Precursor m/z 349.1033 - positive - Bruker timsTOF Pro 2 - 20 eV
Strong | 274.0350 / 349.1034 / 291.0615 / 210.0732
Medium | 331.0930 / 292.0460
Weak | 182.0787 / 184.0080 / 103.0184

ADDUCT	[M+H]+
FORMULA	C14H18F2N2O4S
FRAGMENTS	331.0930 C14H17F2N2O3S+; 291.0615 C11H13F2N2O3S+; 274.0350 C11H10F2NO3S+; 210.0732 C11H10F2NO+; 182.0787 C10H10F2N+
SMILES	CC(CO)NS(=O)(=O)c1ccc(C(=O)N2CC(F)C(F)C2)cc1
NAME	4-[(3R,4S)-3,4-difluoropyrrolidine-1-carbonyl]-N-(1-hydroxypropan-2-yl)benzene-1-sulfonamide
